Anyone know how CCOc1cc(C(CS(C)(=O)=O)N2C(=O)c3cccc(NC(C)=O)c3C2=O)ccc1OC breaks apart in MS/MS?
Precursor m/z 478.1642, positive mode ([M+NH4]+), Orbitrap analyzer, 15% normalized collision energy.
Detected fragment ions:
178.0990	297 (C11H14O2+)
205.0609	21 (C10H9N2O3+)
257.0843	999 (C12H17O4S+)
